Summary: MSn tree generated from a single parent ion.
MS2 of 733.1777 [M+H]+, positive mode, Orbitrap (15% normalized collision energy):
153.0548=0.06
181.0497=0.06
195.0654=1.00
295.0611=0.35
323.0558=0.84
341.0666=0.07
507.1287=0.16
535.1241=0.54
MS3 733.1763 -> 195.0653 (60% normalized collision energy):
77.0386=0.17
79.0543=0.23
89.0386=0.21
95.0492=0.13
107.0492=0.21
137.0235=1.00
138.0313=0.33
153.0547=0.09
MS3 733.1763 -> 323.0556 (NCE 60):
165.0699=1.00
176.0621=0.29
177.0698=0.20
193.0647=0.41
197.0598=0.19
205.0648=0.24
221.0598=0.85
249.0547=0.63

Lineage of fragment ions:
C37H33O16+ -(C27H22O12)-> C10H11O4+
C37H33O16+ -(C19H22O10)-> C18H11O6+
Formula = C37H32O16
Smiles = COC(=O)C(Cc1ccc(O)c(O)c1)OC(=O)C=Cc1ccc(O)c2c1C(C(=O)OC(Cc1ccc(O)c(O)c1)C(=O)O)C(c1ccc(O)c(O)c1)O2
Name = 9'-Methyl lithospermate B
